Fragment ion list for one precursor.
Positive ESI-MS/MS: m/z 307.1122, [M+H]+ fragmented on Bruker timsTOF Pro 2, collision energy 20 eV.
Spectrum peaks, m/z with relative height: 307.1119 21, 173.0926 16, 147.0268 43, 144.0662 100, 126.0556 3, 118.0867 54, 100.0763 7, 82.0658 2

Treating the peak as [M+H]+ leaves a neutral of 307.1122 - 1.0073 = 306.1049 Da.
Of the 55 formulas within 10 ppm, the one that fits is C15H18N2O3S (+3.6 ppm, RDBE 8).
Fragment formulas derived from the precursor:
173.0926 C7H13N2O3+, loss of C8H6S
147.0268 C9H7S+, loss of C6H12N2O3
144.0662 C6H10NO3+, loss of C9H9NS
118.0867 C5H12NO2+, loss of C10H7NOS
100.0763 C5H10NO+, loss of C10H9NO2S
Substructures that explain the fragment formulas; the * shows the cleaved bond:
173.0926 *CNC(=O)N1CC(O)CC1CO
147.0268 *Cc1cc2ccccc2s1
144.0662 *C(=O)N1CC(O)CC1CO
118.0867 *N1CC(O)CC1CO
This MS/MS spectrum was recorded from O=C(NCc1cc2ccccc2s1)N1CC(O)CC1CO, which has the formula C15H18N2O3S.
